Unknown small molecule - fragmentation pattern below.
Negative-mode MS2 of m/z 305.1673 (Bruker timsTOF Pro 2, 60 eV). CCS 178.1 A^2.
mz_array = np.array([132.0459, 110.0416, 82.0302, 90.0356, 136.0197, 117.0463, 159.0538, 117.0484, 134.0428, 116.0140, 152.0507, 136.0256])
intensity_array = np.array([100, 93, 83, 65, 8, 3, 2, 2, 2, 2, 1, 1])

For [M-H]- the neutral molecule weighs 305.1673 + 1.0073 = 306.1746.
10 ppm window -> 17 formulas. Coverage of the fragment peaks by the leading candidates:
C17H23FN2O2 +0.7 ppm, 97%
C10H23FN8S -1.5 ppm, 96%
C12H24ClFN6 +3.5 ppm, 77%
C13H19FN8 +9.5 ppm, 97%
Explained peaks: C17H23FN2O2 ties C13H19FN8. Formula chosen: C17H23FN2O2 (+0.7 ppm, RDBE 7).
Fragment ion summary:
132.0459 C8H6NO-, loss of C9H16FNO
110.0416 C6H5FN-, loss of C11H17NO2
82.0302 C4H4NO-, loss of C13H18FNO
Structure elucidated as CC(=O)Nc1ccc(F)c(C(=O)NCCCC2CCCC2)c1; its formula is C17H23FN2O2.
